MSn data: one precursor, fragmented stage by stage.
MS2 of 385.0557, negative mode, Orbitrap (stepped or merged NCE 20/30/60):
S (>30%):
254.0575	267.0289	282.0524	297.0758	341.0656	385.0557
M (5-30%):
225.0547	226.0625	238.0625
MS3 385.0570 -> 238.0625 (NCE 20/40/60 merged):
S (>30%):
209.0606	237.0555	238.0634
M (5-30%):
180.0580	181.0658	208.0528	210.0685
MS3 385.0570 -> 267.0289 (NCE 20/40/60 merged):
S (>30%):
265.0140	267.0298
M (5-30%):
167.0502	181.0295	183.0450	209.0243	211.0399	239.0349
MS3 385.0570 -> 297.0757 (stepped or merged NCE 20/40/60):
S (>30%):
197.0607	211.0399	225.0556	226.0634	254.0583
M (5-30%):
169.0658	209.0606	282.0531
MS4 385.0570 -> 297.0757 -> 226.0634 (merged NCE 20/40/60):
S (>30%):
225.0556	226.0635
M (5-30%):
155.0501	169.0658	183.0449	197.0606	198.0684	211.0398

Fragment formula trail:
C19H13O9- -(C4H3O6)-> C15H10O3-
C19H13O9- -(C4H6O4)-> C15H7O5-
C19H13O9- -(C2O4)-> C17H13O5-
{"adduct": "[M-H]-", "formula": "C19H14O9", "class": "Organic oxygen compounds / Organooxygen compounds", "smiles": "COc1cc(C)c2c(c1C=O)Oc1c(c(C)c(O)c3c1C(O)OC3=O)OC2=O", "name": "Stictic acid"}
